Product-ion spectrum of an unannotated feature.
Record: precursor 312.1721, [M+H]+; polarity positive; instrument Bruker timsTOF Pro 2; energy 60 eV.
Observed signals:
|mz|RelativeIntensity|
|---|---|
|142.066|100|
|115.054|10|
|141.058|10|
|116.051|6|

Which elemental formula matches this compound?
C18H21N3O2
Functional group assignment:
amide, benzene ring, pyridine, piperidine
What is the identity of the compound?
6-methyl-1-[2-(quinolin-8-yl)acetyl]piperidine-3-carboxamide
Assigned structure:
CC1CCC(C(N)=O)CN1C(=O)Cc1cccc2cccnc12
